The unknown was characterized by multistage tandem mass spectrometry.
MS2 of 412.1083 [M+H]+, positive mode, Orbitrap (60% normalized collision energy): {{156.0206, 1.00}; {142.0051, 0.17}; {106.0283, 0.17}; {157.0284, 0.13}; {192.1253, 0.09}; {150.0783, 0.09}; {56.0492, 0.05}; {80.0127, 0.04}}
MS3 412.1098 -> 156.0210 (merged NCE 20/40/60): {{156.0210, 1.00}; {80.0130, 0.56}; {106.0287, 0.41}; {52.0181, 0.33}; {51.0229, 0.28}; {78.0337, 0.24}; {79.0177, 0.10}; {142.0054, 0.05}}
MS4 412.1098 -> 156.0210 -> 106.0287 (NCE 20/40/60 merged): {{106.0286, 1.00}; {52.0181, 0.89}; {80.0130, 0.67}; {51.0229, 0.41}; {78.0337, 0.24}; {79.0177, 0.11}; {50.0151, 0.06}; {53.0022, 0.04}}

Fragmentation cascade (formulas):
C18H23ClN3O4S+ -(C11H16N2O3S)-> C7H7ClNO+ -(CH3Cl)-> C6H4NO+
Predicted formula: C18H22ClN3O4S. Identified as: N-(3-CHLORO-4-METHOXYPHENYL)-1-OXO-2-(PROPAN-2-YL)-1H,2H,3H,4H,5H-PYRROLO[1,2-A][1,4]DIAZEPINE-8-SULFONAMIDE. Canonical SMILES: COc1ccc(NS(=O)(=O)c2cc3n(c2)CCCN(C(C)C)C3=O)cc1Cl.
